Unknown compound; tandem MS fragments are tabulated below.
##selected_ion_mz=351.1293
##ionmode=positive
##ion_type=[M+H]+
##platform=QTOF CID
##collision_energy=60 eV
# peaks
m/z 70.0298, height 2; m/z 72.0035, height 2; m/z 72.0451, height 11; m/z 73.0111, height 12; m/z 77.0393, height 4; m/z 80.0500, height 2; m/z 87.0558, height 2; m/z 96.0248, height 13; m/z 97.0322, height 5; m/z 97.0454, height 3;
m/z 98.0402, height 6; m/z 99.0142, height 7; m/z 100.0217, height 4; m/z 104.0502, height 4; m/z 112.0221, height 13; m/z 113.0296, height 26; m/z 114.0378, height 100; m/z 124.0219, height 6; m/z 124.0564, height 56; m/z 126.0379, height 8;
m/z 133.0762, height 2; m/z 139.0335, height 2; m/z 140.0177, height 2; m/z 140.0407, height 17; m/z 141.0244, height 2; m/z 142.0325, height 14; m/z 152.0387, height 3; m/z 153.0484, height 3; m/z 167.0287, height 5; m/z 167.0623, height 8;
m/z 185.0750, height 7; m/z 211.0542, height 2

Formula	C16H19FN4O2S
Smiles	Cc1csc(C2CN(C(=O)NC(C)c3cncc(F)c3)CCO2)n1
